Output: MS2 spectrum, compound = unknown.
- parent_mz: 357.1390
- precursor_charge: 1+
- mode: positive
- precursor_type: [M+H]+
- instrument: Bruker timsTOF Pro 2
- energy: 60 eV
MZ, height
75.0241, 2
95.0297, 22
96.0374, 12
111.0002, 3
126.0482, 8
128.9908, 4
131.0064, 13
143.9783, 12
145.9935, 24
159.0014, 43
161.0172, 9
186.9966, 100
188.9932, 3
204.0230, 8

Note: [M+H]+ assumed; M = 357.1390 - 1.0073 = 356.1317 Da.
Taking C17H22ClFN2O3 from the 84 candidates at 10 ppm (+4.0 ppm error, RDBE 7).
Fragment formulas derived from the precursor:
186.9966 C8H5ClFO2+, loss of C9H18N2O
159.0014 C7H5ClFO+, loss of C10H18N2O2
145.9935 C6H4ClFO+, loss of C11H19N2O2
143.9783 C6H2ClFO+, loss of C11H21N2O2
131.0064 C6H5ClF+, loss of C11H18N2O3
96.0374 C6H5F+, loss of C11H18ClN2O3
95.0297 C6H4F+, loss of C11H19ClN2O3
Structural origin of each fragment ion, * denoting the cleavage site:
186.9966 *C(=O)c1cc(OC)cc(Cl)c1F
159.0014 *c1cc(OC)cc(Cl)c1F
145.9935 *Oc1cc(*)c(F)c(Cl)c1
143.9783 *Oc1cc(*)c(F)c(Cl)c1
What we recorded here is 3-chloro-2-fluoro-N-[(1R,2S)-2-(3-hydroxypyrrolidin-1-yl)cyclopentyl]-5-methoxybenzamide, with formula C17H22ClFN2O3 and SMILES COc1cc(Cl)c(F)c(C(=O)NC2CCCC2N2CCC(O)C2)c1.
